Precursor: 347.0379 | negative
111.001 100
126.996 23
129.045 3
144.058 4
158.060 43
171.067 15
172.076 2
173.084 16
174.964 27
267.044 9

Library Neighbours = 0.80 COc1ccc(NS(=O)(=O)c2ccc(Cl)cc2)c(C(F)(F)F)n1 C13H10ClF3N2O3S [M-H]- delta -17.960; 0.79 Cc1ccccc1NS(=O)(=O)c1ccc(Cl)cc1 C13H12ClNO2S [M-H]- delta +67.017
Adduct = [M-H]-
Candidate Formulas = C23H9ClN2 (-0.7 ppm), C15H13ClN4O2S (+1.2 ppm), C12H20Cl2FO4P (-2.5 ppm), C12H23Cl2O3PS (-8.9 ppm), C13H6F2N6O4 (+9.5 ppm); 133 CHNOPSFCl formulas within 10 ppm
Formula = C15H13ClN4O2S
Rdbe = 11
Smiles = Clc1ccc(S(=O)(=O)Nc2cc(-c3ccncc3)nn2C)cc1
Name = 4-chloro-N-[1-methyl-3-(pyridin-4-yl)-1H-pyrazol-5-yl]benzene-1-sulfonamide
Instrument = Bruker timsTOF Pro 2
Collision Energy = 60 eV
Ccs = 180.1
